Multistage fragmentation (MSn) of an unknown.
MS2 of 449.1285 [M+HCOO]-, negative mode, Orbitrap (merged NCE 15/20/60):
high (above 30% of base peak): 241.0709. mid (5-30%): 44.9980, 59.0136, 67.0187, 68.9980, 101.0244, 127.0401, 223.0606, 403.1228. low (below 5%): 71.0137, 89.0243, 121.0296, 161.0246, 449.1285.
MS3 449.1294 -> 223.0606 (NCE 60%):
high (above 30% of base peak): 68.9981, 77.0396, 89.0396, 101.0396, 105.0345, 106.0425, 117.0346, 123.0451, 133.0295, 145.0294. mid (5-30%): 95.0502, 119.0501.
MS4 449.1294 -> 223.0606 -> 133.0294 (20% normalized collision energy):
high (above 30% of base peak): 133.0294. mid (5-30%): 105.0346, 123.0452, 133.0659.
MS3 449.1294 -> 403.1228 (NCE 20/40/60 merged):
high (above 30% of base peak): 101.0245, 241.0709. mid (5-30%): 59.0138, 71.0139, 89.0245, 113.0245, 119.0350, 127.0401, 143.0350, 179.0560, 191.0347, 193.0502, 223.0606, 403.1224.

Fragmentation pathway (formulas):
C18H25O13- -(C7H14O8)-> C11H11O5- -(C3H6O3)-> C8H5O2-
C18H25O13- -(CH2O2)-> C17H23O11-
Question: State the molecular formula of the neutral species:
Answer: C17H24O11
Question: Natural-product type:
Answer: Terpenoids > Monoterpenoids > Iridoids monoterpenoids
Question: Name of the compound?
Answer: Gardenoside
Question: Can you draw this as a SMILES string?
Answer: COC(=O)C1=COC(OC2OC(CO)C(O)C(O)C2O)C2C1C=CC2(O)CO
